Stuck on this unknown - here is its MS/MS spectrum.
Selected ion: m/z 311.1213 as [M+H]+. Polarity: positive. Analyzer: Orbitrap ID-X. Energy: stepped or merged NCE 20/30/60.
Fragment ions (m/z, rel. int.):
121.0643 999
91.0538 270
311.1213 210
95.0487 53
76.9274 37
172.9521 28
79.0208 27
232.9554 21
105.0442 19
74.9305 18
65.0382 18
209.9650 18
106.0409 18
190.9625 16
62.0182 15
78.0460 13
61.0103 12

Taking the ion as [M+H]+, the neutral mass is 311.1213 - 1.0073 = 310.1140 Da.
Searched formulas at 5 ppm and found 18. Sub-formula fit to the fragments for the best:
C18H18N2OS +0.1 ppm, 91%
C10H14N8O4 +0.7 ppm, 88%
C8H16F2N8OS +1.4 ppm, 91%
C15H19FN2O2S -3.6 ppm, 91%
Tie-break: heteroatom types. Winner C18H18N2OS (+0.1 ppm, RDBE 11); runner-up C8H16F2N8OS needs more element kinds.
Proposed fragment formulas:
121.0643 C8H9O+, loss of C10H10N2S
95.0487 C6H7O+, loss of C12H12N2S
91.0538 C7H7+, loss of C11H12N2OS; benzyl/tropylium
Possible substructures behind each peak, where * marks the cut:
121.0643 *Cc1cccc(OC)c1
95.0487 *Oc1cccc(*)c1
91.0538 *Cc1cccc(*)c1
Formula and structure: C18H18N2OS; COc1cccc(CSc2nc3c(cc2C#N)CCCC3)c1
